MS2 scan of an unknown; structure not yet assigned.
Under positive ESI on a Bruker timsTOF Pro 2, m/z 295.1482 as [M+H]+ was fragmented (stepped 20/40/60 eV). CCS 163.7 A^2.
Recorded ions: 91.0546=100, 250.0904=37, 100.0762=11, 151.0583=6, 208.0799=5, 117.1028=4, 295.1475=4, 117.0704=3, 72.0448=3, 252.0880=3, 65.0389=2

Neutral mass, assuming [M+H]+: 295.1482 - 1.0073 = 294.1409 Da.
Considering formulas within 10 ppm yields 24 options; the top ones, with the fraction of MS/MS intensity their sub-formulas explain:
C10H17F3N6O -2.3 ppm, 69%
C15H22N2O2S +2.5 ppm, 98%
C8H19FN8OS +7.7 ppm, 77%
C10H20F2N6S -9.9 ppm, 62%
C15H22N2O2S accounts for the largest share of fragment intensity and is selected (+2.5 ppm, RDBE 6).
Proposed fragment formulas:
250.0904 C13H16NO2S+, loss of dimethylamine or ethylamine (C2H7N)
208.0799 C11H14NOS+, loss of C4H9NO
151.0583 C9H11S+, loss of C6H12N2O2
117.1028 C5H13N2O+, loss of C10H10OS
100.0762 C5H10NO+, loss of C10H13NOS
91.0546 C7H7+, loss of C8H16N2O2S; benzyl/tropylium
Fragment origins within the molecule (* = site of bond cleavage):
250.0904 *C(=O)CCNC(=O)C(C)SCc1ccccc1
208.0799 *CNC(=O)C(C)SCc1ccccc1
151.0583 *C(C)SCc1ccccc1
117.1028 *NCCC(=O)N(C)C
Pretty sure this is 2-(benzylsulfanyl)-N-[2-(dimethylcarbamoyl)ethyl]propanamide, C15H22N2O2S, SMILES CC(SCc1ccccc1)C(=O)NCCC(=O)N(C)C.
